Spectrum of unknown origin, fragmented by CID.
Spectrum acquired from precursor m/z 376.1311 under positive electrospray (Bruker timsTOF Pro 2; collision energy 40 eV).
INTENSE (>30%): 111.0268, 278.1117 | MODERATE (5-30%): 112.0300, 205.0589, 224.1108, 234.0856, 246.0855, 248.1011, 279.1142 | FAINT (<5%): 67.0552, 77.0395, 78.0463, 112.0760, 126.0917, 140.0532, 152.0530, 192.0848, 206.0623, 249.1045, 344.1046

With [M+H]+ as the ion type, we get M = 376.1311 - 1.0073 = 375.1238.
A 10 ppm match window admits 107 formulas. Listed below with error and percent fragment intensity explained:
C11H18FN9O3S +0.2 ppm, 100%
C16H20F3N3O2S +2.6 ppm, 100%
C14H17N9O2S +3.3 ppm, 100%
Same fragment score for C16H20F3N3O2S and C14H17N9O2S; reported formula C16H20F3N3O2S (error +2.6 ppm, RDBE 7).
Interpretation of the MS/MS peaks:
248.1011 C10H13F3N3O+, loss of C6H8OS
234.0856 C9H11F3N3O+, loss of C7H10OS
224.1108 C12H18NOS+, loss of C4H3F3N2O
205.0589 C8H8F3N2O+, loss of C8H13NOS
111.0268 C6H7S+, loss of C10H14F3N3O2
Structure: COC1(c2nc(CC(F)(F)F)no2)CCN(CCc2cccs2)CC1 (C16H20F3N3O2S).
